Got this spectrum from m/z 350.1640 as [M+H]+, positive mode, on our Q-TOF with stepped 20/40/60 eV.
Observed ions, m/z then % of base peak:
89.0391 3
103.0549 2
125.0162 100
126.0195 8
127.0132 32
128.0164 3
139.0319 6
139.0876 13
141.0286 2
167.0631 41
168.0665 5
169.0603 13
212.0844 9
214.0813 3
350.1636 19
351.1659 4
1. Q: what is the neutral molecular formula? C18H24ClN3O2
2. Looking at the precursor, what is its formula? C18H25ClN3O2+
3. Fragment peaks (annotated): 167.0631 C10H12Cl+, 139.0876 C7H11N2O+, 125.0162 C7H6Cl+
4. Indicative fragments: 125.0162 = chlorobenzyl
5. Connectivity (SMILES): CC(C)c1noc(CCNC(=O)C(C)(C)Cc2cccc(Cl)c2)n1
